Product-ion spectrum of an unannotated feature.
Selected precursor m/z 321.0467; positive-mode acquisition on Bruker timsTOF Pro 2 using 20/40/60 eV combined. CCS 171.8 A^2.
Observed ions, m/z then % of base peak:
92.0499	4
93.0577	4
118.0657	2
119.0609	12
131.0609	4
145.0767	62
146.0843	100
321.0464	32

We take [M+H]+, so the intact neutral weighs 321.0467 - 1.0073 = 320.0394 Da.
With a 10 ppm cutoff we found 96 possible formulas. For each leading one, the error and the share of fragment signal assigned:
C13H12N4O2S2 -2.3 ppm, 100%
C15H13ClN2O2S +2.5 ppm, 100%
C9H9FN4O8 -3.2 ppm, 100%
C15H13ClN2O2S and C13H12N4O2S2 explain the fragments about equally well. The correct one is C15H13ClN2O2S (+2.5 ppm, RDBE 10).
Main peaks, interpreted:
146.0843 C9H10N2+, loss of C6H4ClO2S
145.0767 C9H9N2+, loss of C6H5ClO2S
131.0609 C8H7N2+, loss of C7H7ClO2S
119.0609 C7H7N2+, loss of C8H7ClO2S
Observed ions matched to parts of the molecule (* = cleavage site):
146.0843 *Cc1cn2cccc(C)c2n1
145.0767 *Cc1cn2cccc(C)c2n1
131.0609 *c1cn2cccc(C)c2n1
119.0609 *c1cn2cccc(*)c2n1
So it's n12cccc(C)c1nc(CS(=O)(=O)c1cccc(Cl)c1)c2, which fits C15H13ClN2O2S.
